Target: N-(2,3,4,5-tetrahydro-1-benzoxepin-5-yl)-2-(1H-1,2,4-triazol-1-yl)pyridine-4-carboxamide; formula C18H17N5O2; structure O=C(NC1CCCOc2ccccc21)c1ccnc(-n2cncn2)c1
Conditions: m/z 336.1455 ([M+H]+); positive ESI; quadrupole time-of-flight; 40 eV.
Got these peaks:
[163.062,100],[190.073,15] [C8H8N5O+],[121.040,15] [C6H5N2O+],[147.081,8] [C10H11O+]
[309.135,3],[336.146,3] [C18H18N5O2+],[146.036,3],[91.055,2] [C7H7+]
CCS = 192.8
